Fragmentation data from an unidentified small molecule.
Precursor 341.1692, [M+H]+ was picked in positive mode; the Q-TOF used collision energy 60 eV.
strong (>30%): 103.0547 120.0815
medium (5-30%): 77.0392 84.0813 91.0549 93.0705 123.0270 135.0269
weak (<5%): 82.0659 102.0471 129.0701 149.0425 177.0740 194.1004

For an [M+H]+ ion, the uncharged species has mass 341.1692 - 1.0073 = 340.1619 Da.
formula_candidates=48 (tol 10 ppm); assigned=C20H24N2OS; error=+2.9 ppm; rdbe=10
Peak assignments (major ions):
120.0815 C8H10N+, loss of C12H15NOS; phenylalanine immonium
103.0547 C8H7+, loss of C12H18N2OS
91.0549 C7H7+, loss of C13H18N2OS; benzyl/tropylium
84.0813 C5H10N+, loss of C15H15NOS
77.0392 C6H5+, loss of C14H20N2OS; phenyl
Matched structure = (2S)-2-amino-3-phenyl-1-{3-[(phenylsulfanyl)methyl]pyrrolidin-1-yl}propan-1-one, C20H24N2OS, NC(Cc1ccccc1)C(=O)N1CCC(CSc2ccccc2)C1
